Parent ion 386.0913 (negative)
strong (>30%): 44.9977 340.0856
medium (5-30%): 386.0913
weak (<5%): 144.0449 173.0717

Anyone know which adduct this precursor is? [M+HCOO]-. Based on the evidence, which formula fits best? C18H16ClN3O2. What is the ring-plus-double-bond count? 12. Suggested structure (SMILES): O=C(NCc1ccc(Cl)cc1)NCc1ccc(-c2ccoc2)nc1. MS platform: Orbitrap ID-X, MSn scans merged into one pseudo-MS2. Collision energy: NCE 15/20/40/60 merged.
